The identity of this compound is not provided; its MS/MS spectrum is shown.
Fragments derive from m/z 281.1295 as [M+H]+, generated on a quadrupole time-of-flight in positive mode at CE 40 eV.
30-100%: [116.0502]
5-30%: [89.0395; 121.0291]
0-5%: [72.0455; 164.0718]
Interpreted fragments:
121.0291 C7H5O2+; 116.0502 C8H6N+; 89.0395 C7H5+
What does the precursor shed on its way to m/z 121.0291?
C10H12N2
Deduce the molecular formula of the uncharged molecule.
C17H16N2O2
Sum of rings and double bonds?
11
Substructures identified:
amide, nitrile, benzene ring
Molecular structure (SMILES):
CN(C)C(=O)c1ccccc1OCc1ccc(C#N)cc1
Name:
2-[(4-cyanophenyl)methoxy]-N,N-dimethylbenzamide
